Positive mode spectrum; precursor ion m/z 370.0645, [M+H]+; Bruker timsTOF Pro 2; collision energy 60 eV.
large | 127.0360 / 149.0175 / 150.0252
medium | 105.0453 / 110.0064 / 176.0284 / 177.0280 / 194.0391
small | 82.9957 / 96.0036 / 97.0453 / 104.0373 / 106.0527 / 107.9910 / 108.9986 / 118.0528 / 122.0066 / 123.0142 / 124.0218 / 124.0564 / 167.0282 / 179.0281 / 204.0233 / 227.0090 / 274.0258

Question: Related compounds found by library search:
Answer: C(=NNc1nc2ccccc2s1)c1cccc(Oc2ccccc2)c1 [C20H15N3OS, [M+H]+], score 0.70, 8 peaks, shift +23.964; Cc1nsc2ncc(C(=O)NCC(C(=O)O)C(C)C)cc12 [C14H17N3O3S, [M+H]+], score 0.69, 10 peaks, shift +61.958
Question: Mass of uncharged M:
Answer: 369.0559
Question: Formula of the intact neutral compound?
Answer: C16H11F4N3OS
Question: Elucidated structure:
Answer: Cc1nsc2ncc(C(=O)NC(c3ccc(F)cc3)C(F)(F)F)cc12
